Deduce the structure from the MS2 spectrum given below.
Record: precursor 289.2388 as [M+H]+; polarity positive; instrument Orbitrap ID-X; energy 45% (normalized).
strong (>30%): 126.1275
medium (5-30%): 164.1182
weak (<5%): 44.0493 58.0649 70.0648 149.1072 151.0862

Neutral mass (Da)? 288.2314. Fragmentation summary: 164.1182 C9H14N3+, 126.1275 C8H16N+, 70.0648 C4H8N+, 58.0649 C3H8N+. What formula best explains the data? C17H28N4. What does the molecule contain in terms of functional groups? tertiary amine; piperidine; pyrimidine. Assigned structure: Cc1nc2c(c(NC(C)C3CCN(C)CC3)n1)CCCC2. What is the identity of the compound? 2-methyl-N-[1-(1-methylpiperidin-4-yl)ethyl]-5,6,7,8-tetrahydroquinazolin-4-amine.
